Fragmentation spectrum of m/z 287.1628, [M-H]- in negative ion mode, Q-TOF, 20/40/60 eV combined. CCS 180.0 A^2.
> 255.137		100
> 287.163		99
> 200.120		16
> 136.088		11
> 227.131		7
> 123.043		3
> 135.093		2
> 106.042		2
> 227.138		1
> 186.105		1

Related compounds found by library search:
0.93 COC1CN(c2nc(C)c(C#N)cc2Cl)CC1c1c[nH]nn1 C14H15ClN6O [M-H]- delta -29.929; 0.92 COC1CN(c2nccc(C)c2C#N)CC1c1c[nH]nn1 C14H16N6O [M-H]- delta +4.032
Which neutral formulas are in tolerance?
C14H20N6O (+0.8 ppm), C16H26F2S (-7.8 ppm), C18H24O3 (-8.6 ppm); 14 CHNOPSFCl formulas within 10 ppm
From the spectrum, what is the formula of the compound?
C14H20N6O
Q: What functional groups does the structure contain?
methoxy, pyrrolidine, pyrimidine
Structure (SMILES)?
C1C(OC)C(c2c[nH]nn2)CN1c1cc(C)nc(CC)n1
Library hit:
2-ethyl-4-[(3S,4S)-3-methoxy-4-(1H-1,2,3-triazol-4-yl)pyrrolidin-1-yl]-6-methylpyrimidine
